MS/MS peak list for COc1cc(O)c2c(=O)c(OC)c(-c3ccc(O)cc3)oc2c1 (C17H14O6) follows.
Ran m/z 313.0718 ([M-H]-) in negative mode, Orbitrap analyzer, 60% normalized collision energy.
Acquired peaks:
151.004	2	C7H3O4-
183.045	7
211.040	6
227.035	5
255.030	100	C14H7O5-
283.026	100	C15H7O6-
